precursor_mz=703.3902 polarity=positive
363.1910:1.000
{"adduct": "[2M+Na]+", "formula": "C18H24N6O", "fragments": "363.1910 C18H24N6NaO+", "instrument": "Bruker timsTOF Pro 2", "collision_energy": "20 eV", "ccs": "258.2"}
